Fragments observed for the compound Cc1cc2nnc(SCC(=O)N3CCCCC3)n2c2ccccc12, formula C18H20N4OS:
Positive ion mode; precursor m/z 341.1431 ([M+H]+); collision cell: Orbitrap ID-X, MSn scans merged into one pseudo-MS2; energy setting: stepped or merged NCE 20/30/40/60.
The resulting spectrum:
[84.0807 = 4 C5H10N+; 89.0385 = 4; 115.0541 = 23; 116.0494 = 8; 140.0494 = 7; 142.0650 = 46; 160.0756 = 63; 184.0870 = 3 C11H10N3+; 186.0372 = 2; 214.0434 = 45 C11H8N3S+; 228.0591 = 14 C12H10N3S+; 256.0538 = 100 C13H10N3OS+; 341.1428 = 7 C18H21N4OS+]
